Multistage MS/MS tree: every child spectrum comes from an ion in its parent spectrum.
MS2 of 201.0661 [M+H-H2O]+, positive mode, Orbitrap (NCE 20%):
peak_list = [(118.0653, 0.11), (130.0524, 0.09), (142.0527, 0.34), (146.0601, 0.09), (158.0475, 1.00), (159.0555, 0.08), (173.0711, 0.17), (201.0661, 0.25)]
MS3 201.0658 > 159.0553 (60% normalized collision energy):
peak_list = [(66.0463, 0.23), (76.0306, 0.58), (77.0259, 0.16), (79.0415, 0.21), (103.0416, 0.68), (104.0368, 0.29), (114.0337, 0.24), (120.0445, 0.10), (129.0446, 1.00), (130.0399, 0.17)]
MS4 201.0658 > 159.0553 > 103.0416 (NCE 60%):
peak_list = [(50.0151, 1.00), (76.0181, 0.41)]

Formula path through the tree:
C11H9N2O2+ -(C2H2O)-> C9H7N2O+
Formula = C11H10N2O3
Smiles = COc1ccc(-n2ccc(C(=O)O)n2)cc1
